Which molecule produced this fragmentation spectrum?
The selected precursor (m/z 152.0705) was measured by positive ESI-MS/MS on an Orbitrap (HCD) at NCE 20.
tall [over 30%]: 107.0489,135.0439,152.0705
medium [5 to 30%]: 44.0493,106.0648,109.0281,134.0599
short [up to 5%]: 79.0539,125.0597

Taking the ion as [M+H-H2O]+, the neutral mass is 152.0705 + 17.0033 = 169.0738 Da.
Searched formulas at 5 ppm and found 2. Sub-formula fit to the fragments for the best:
C8H11NO3 -0.6 ppm, 100%
The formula C8H11NO3 best accounts for the observed fragments, at -0.6 ppm and RDBE 4.
Fragment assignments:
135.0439 C8H7O2+, loss of ammonia (H3N)
134.0599 C8H8NO+, loss of water (H2O)
109.0281 C6H5O2+, loss of C2H5N
107.0489 C7H7O+, loss of CH3NO
106.0648 C7H8N+, loss of CH2O2
79.0539 C6H7+, loss of C2H3NO2
44.0493 C2H6N+, loss of C6H4O2
Rough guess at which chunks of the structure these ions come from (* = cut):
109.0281 *c1ccc(O)c(O)c1
Conclusion: norepinephrine, C8H11NO3, NCC(O)c1ccc(O)c(O)c1.
